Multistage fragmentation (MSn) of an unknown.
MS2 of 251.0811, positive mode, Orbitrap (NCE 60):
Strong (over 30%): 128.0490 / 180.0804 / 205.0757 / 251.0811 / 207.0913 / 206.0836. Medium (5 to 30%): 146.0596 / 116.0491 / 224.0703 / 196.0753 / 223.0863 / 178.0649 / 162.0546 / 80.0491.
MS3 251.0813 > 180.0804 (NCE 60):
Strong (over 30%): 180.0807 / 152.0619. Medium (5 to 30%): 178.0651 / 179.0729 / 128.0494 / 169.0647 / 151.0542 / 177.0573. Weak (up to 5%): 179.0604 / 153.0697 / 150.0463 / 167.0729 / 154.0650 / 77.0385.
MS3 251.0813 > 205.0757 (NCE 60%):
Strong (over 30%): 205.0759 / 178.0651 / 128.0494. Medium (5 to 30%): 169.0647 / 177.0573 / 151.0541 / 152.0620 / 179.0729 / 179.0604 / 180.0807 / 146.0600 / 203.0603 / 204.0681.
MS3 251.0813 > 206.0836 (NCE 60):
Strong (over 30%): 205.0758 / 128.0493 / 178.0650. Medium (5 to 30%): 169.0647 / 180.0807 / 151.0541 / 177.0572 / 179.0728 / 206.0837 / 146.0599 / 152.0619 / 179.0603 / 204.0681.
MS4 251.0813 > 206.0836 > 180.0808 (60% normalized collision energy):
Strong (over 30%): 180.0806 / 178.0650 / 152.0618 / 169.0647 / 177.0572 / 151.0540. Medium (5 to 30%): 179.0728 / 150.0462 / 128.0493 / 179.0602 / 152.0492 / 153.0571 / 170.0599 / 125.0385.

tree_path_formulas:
C15H11N2O2+ -(CH2O2)-> C14H9N2+
C15H11N2O2+ -(CHO2)-> C14H10N2+ -(CN)-> C13H10N+
Adduct	[M+H]+
Formula	C15H10N2O2
Smiles	O=C(O)c1cc(-c2cccnc2)nc2ccccc12
